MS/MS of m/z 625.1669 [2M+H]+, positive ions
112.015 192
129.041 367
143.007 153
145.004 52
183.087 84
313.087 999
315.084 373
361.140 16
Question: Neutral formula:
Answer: C13H14ClFN4O2
Question: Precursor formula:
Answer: C26H29Cl2F2N8O4+
Question: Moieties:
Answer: amide; benzene ring; aryl fluoride; aryl chloride
Question: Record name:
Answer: N-[2-(2-chloro-6-fluorophenyl)-2-methylpropyl]-5-oxo-2,5-dihydro-1H-1,2,4-triazole-3-carboxamide
Question: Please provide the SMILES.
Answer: c1(=O)nc(C(=O)NCC(C)(C)c2c(F)cccc2Cl)[nH][nH]1
Question: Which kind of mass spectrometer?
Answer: Bruker timsTOF Pro 2
Question: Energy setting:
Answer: stepped 20/40/60 eV
Question: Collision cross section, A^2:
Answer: 248.6
